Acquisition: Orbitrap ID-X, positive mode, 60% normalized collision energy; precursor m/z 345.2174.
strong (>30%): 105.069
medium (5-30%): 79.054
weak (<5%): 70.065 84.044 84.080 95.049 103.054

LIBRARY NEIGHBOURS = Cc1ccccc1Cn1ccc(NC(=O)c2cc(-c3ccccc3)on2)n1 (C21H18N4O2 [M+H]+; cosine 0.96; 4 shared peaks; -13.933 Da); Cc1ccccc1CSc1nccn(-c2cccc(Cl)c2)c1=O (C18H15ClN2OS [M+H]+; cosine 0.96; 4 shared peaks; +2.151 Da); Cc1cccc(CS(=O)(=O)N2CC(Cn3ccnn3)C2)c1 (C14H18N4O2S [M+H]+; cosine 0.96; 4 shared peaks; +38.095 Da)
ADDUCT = [M+H]+
FORMULA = C20H28N2O3
SMILES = Cc1ccc(CN2C(=O)CCC2C(=O)N2CCCC2CC(C)O)cc1
